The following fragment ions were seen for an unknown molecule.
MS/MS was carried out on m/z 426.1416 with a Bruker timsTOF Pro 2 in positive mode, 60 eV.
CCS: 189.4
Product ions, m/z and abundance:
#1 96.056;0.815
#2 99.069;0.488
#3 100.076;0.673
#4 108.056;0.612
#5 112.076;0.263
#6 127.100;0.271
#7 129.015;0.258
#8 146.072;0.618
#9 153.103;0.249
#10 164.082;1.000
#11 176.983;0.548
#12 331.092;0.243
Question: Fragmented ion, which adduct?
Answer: [M+H]+
Question: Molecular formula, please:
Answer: C18H21F2N5O3S
Question: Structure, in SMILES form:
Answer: O=C(CCCNc1ncccn1)N1CCN(S(=O)(=O)c2ccc(F)cc2F)CC1
